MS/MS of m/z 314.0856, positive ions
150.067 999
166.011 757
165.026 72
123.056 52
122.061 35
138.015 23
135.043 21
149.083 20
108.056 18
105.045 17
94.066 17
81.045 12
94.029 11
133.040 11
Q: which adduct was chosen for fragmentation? [M+H]+
Candidate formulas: C8H15F4NO7 (-0.5 ppm), C10H15N7OS2 (+1.2 ppm), C7H11ClF3N9 (+1.7 ppm), C15H9F2N5O (+2.6 ppm), C15H12FN5S (-4.5 ppm); 48 CHNOPSFCl formulas within 10 ppm
Which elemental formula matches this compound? C15H9F2N5O
Which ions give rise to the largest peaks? 166.011 C8H2F2NO+
Which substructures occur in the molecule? nitrile, benzene ring, pyridine, pyrazole, aryl fluoride
Best-matching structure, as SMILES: Cn1[nH]cc2c(=NC(=O)c3c(F)cc(C#N)cc3F)ccnc1-2
Assigned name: 4-cyano-2,6-difluoro-N-{1-methyl-1H,2H,4H-pyrazolo[3,4-b]pyridin-4-ylidene}benzamide
Which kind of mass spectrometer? Bruker timsTOF Pro 2
CE: 40 eV
Collision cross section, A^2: 172.3
